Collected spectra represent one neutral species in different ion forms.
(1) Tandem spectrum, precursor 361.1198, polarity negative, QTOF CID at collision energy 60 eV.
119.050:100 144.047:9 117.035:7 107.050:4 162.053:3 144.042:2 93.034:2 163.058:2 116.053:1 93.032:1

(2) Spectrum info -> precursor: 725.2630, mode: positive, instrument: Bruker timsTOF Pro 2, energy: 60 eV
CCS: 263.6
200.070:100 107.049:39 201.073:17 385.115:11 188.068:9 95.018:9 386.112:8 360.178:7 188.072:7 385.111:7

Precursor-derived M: 362.1271 from 361.1198 as [M-H]-, 362.1279 from 725.2630 as [2M+H]+.
Formula: C21H18N2O4
Fragments: from the [2M+H]+ precursor, 200.070 C12H10NO2+; 188.072 C11H10NO2+; 107.049 C7H7O+
Smiles: o1cccc1C(=O)Nc1ccc(CNC(=O)C2Cc3ccccc3O2)cc1
Name: N-{[4-(furan-2-amido)phenyl]methyl}-2,3-dihydro-1-benzofuran-2-carboxamide
